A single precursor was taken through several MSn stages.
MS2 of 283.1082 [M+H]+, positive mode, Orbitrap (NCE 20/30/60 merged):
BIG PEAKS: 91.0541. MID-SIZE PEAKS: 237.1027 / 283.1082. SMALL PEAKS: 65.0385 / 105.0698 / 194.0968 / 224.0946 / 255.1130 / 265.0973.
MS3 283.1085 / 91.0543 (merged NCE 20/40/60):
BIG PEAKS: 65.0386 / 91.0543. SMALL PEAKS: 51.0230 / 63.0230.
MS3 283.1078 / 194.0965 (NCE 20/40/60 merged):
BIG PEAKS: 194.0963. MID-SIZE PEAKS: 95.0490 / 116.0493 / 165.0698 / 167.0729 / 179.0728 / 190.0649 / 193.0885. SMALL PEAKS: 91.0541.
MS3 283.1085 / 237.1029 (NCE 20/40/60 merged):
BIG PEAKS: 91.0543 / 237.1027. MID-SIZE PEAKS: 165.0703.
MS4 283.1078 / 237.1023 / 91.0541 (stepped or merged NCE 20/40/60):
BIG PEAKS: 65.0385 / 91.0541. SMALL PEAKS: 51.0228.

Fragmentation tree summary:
C16H15N2O3+, minus C9H8N2O3 gives C7H7+
C16H15N2O3+, minus CH2O2 gives C15H13N2O+, minus C8H6N2O gives C7H7+
formula: C16H14N2O3
class: Indazoles
smiles: C(Oc1nn(Cc2ccccc2)c2ccccc12)C(=O)O
name: bendazac
